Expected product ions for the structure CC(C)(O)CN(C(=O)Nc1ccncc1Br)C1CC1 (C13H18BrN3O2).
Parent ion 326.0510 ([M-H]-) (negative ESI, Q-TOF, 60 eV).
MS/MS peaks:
78.9187=100 [Br-],91.0302=54 [C5H3N2-],170.9562=20 [C5H4BrN2-],196.9357=2 [C6H2BrN2O-]
Collision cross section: 164.8
